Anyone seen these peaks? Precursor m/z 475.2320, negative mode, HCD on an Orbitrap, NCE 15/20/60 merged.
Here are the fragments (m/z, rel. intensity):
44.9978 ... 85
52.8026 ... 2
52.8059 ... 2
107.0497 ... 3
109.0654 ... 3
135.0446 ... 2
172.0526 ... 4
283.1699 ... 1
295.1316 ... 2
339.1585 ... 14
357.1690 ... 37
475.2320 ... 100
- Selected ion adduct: [M+HCOO]-
- Possible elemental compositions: C15H36Cl2N8O2 (-0.1 ppm), C24H29F3N4 (-1.5 ppm), C25H34O6 (-4.0 ppm); 52 CHNOPSFCl formulas within 5 ppm
- Suggest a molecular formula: C25H34O6
- Which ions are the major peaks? 357.1690 C21H25O5-; 339.1585 C21H23O4-; 44.9978 CHO2-
- How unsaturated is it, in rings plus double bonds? 9
- Structural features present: ketone, alcohol, steroid-type tetracycle
- Name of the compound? budesonide
- Identify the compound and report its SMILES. CCCC1OC2CC3C4CCC5=CC(=O)C=CC5(C)C4C(O)CC3(C)C2(C(=O)CO)O1
